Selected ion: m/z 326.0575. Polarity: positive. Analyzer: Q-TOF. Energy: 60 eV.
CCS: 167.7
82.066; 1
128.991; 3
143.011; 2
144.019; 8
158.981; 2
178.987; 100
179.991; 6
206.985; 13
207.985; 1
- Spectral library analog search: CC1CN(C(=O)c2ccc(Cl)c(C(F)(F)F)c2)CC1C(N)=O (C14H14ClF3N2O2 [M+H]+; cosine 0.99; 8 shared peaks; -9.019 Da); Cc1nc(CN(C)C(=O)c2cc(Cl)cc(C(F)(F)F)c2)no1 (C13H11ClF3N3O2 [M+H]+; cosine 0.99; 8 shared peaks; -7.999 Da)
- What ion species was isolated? [M+H]+
- Formulas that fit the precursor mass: C13H12ClF4NO2 (+2.9 ppm), C8H12F5N3O3S (-5.3 ppm), C7H11F4N3O7 (-9.5 ppm); 84 CHNOPSFCl formulas within 10 ppm
- From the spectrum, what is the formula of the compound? C13H12ClF4NO2
- Molecular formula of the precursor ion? C13H13ClF4NO2+
- 2D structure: O=C(c1ccc(Cl)c(C(F)(F)F)c1)N1CC(F)CC1CO
